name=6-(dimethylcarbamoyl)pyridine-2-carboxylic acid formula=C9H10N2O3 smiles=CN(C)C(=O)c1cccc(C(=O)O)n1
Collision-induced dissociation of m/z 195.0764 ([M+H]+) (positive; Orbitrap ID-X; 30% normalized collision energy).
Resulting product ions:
140.0342:999 149.0709:526[C8H9N2O+] 167.0816:454[C8H11N2O2+] 92.0494:337[C6H6N+] 96.0443:311[C5H6NO+] 195.0765:239[C9H11N2O3+] 120.0444:206[C7H6NO+] 106.0651:126 122.0237:113[C6H4NO2+] 121.0760:112[C7H9N2+] 72.0443:73[C3H6NO+] 94.0287:72[C5H4NO+] 108.0443:50[C6H6NO+] 124.0392:47[C6H6NO2+] 112.0393:43 110.0600:36 80.0494:33[C5H6N+] 44.0495:33[C2H6N+] 106.0287:23[C6H4NO+]
